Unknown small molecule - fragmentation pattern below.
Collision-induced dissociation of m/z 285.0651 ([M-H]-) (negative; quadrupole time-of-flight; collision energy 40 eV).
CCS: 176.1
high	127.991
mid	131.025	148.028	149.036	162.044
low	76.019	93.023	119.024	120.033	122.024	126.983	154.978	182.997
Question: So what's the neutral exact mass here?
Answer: 286.0720
Question: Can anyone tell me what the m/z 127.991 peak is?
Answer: C5H3ClNO-
Question: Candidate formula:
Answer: C12H15ClN2O4
Question: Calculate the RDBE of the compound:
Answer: 6
Question: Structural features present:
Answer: carboxylic acid; amide; pyridine; aryl chloride
Question: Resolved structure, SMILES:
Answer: CC(C)COc1ncc(C(=O)NCC(=O)O)cc1Cl
